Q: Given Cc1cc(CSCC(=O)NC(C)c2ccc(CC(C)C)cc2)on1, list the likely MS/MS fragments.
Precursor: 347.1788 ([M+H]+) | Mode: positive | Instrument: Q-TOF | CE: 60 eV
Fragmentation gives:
**+ (<5%)** 79.051, 104.061
**++ (5-30%)** 77.038, 79.056, 96.045, 100.020, 103.054, 103.057, 105.070, 105.072, 114.034, 115.053, 118.079, 128.013, 161.134
**+++ (>30%)** 91.055, 105.067, 117.071, 119.084
CCS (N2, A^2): 192.5
